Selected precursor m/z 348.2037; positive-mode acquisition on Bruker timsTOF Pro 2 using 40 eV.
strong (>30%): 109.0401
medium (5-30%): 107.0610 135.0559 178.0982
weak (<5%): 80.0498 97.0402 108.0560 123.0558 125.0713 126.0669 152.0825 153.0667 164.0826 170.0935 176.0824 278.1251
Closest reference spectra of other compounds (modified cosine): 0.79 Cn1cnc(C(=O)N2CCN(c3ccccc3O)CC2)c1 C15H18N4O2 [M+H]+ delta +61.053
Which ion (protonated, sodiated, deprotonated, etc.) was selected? [M+H]+
Formulas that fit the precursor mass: C17H25N5O3 (+2.0 ppm), C14H29ClF3N3O (+3.7 ppm), C15H22FN9 (-5.2 ppm); 24 CHNOPSFCl formulas within 10 ppm
Molecular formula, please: C17H25N5O3
Composition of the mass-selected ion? C17H26N5O3+
Name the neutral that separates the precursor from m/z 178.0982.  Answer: C8H14N2O2
Which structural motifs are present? amide, pyrazole
Report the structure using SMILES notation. CCC(CC)n1nc(C)cc1C(=O)NC1COCC1Oc1cn[nH]c1
